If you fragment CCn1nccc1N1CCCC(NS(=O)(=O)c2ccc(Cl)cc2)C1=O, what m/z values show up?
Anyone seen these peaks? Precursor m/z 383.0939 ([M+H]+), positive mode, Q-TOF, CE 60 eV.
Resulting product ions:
94.0409 ... 20
96.0562 ... 53 "C4H6N3+"
111.0002 ... 62 "C6H4Cl+"
122.0723 ... 17
124.0877 ... 46 "C6H10N3+"
136.0877 ... 100 "C7H10N3+"
151.0984 ... 38 "C7H11N4+"
Ion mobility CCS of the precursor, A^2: 187.8
